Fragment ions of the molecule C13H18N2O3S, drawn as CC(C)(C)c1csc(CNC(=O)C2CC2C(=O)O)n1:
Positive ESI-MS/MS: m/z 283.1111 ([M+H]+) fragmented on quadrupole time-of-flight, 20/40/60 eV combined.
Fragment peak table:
93.0704 6
99.0268 24
113.0239 10 C5H5O3+
113.0424 21
154.0689 100 C8H12NS+
283.1117 91 C13H19N2O3S+
